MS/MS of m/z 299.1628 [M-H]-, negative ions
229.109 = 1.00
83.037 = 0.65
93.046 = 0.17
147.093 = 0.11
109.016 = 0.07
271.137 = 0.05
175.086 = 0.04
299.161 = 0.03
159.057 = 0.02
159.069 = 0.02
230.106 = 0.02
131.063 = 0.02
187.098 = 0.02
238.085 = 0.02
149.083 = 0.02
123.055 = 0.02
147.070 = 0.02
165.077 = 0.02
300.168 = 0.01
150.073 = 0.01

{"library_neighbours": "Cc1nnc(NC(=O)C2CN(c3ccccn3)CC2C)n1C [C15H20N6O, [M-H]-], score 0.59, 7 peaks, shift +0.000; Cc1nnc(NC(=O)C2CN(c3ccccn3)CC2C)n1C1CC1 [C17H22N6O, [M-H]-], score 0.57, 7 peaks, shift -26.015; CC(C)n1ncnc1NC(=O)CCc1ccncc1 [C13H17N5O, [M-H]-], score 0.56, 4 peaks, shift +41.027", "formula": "C15H20N6O", "fragments": "147.093 C9H11N2-, 109.016 C3HN4O-, 93.046 C5H5N2-, 83.037 C2H3N4-", "smiles": "CCn1cnnc1NC(=O)C1CN(c2ccccn2)CC1C", "instrument": "Bruker timsTOF Pro 2", "collision_energy": "40 eV", "ccs": "177.7"}
